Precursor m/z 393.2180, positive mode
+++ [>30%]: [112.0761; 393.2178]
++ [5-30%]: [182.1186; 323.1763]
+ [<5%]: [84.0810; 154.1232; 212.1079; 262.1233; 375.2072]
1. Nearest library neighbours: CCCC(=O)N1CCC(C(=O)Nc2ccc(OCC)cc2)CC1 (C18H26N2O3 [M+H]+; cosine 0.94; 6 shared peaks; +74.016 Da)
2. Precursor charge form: [M+H]+
3. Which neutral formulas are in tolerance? C24H28N2O3 (+1.9 ppm), C22H33O4P (-2.4 ppm), C21H30ClFN4 (-9.1 ppm); 64 CHNOPSFCl formulas within 10 ppm
4. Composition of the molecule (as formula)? C24H28N2O3
5. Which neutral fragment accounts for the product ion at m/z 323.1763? C4H6O
6. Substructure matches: amide, benzene ring, piperidine
7. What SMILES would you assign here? CC(C)C(=O)N1CCC(C(=O)Nc2cccc(-c3ccc4c(c3)CCO4)c2)CC1
8. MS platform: Bruker timsTOF Pro 2
9. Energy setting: 20 eV
10. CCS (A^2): 208.1
